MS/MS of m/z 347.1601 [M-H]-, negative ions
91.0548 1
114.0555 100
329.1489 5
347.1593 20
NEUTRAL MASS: 348.1685
CANDIDATE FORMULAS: C11H27ClF2N6S (-0.2 ppm), C18H24N2O5 (-3.3 ppm), C17H30FO2PS (-4.1 ppm); 28 CHNOPSFCl formulas within 5 ppm
FORMULA: C18H24N2O5
FRAGMENTS: 329.1489 C18H21N2O4-; 114.0555 C5H8NO2-
SMILES: CC(NC(CCc1ccccc1)C(=O)O)C(=O)N1CCCC1C(=O)O
NAME: Enalaprilat
INSTRUMENT: Orbitrap ID-X
COLLISION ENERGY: merged NCE 15/20/30/60
